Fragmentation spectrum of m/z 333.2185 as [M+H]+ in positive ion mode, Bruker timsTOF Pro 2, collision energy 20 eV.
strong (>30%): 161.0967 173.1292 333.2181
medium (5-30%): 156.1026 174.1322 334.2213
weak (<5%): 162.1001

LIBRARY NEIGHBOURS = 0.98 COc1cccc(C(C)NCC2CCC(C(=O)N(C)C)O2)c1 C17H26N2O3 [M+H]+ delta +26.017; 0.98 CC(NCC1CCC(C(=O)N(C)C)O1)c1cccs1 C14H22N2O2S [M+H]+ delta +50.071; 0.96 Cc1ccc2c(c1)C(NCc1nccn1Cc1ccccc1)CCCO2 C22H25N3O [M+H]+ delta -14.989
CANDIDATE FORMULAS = C16H29FN2O4 (+0.3 ppm), C19H28N2O3 (+3.7 ppm), C17H25FN6 (-3.8 ppm), C17H30F2N2S (+4.4 ppm); 19 CHNOPSFCl formulas within 10 ppm
FORMULA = C19H28N2O3
FRAGMENTS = 173.1292 C8H17N2O2+; 161.0967 C11H13O+; 156.1026 C8H14NO2+
SMILES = COc1cccc2c1CCCC2NCC1CCC(C(=O)N(C)C)O1
NAME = 5-{[(5-methoxy-1,2,3,4-tetrahydronaphthalen-1-yl)amino]methyl}-N,N-dimethyloxolane-2-carboxamide
